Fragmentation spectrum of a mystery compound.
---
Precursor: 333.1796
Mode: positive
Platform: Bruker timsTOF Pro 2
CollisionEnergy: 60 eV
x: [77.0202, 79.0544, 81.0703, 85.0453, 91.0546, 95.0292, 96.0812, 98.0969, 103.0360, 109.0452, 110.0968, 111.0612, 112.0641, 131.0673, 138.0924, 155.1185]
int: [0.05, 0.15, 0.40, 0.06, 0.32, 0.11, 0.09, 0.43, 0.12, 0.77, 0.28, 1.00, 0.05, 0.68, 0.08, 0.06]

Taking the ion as [M+H]+, the neutral mass is 333.1796 - 1.0073 = 332.1723 Da.
Taking C16H23F3N2O2 from the 35 candidates at 10 ppm (+3.5 ppm error, RDBE 5).
Main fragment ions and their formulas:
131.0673 C7H9F2+, loss of C9H15FN2O2
110.0968 C7H12N+, loss of C9H12F3NO2
109.0452 C7H6F+, loss of C9H18F2N2O2
103.0360 C5H5F2+, loss of C11H19FN2O2
98.0969 C6H12N+, loss of C10H12F3NO2
96.0812 C6H10N+, loss of C10H14F3NO2
91.0546 C7H7+, loss of C9H17F3N2O2
81.0703 C6H9+, loss of C10H15F3N2O2
79.0544 C6H7+, loss of C10H17F3N2O2
Identified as C1CCC(C(F)(F)F)CC1C(=O)N1CC(=O)NC2CCCCC21 (molecular formula C16H23F3N2O2).
